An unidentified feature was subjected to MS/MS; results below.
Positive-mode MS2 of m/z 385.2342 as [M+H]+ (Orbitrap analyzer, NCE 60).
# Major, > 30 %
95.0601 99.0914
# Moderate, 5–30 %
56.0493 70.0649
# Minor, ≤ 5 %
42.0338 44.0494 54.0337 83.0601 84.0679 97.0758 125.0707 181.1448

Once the [M+H]+ adduct is accounted for, M = 385.2342 - 1.0073 = 384.2269 Da.
Note: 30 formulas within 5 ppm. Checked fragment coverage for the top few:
C15H29ClN10 +1.1 ppm, 99%
C20H28N6O2 -1.2 ppm, 100%
C11H30FN10O2P -1.5 ppm, 100%
C15H28F4N6O +2.2 ppm, 100%
C17H29FN6O3 -4.1 ppm, 100%
Rather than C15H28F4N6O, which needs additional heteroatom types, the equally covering C20H28N6O2 is selected (-1.2 ppm, RDBE 10).
How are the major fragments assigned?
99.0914 C5H11N2+, loss of C15H18N4O2
95.0601 C5H7N2+, loss of C15H22N4O2
70.0649 C4H8N+, loss of C16H21N5O2
56.0493 C3H6N+, loss of C17H23N5O2
Rough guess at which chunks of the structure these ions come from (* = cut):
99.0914 *CN1CCN(*)CC1
95.0601 *Cc1nccn1C
Candidate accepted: C1CN(Cc2nccn2C)CCN1C(=O)Nc1ccc(NC(=O)C(C)C)cc1, C20H28N6O2.
